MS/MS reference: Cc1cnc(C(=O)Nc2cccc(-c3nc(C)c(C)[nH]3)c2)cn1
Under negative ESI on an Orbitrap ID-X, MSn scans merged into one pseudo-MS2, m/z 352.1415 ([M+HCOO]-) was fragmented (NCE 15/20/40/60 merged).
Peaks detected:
41.998,10 [CNO-]  44.998,11  93.046,7 [C5H5N2-]  145.027,7  169.077,5 [C11H9N2-]  186.104,4 [C11H12N3-]  212.083,100 [C12H10N3O-]  223.042,3  224.050,6  264.081,3  266.084,5  278.141,3 [C16H16N5-]  306.136,95 [C17H16N5O-]
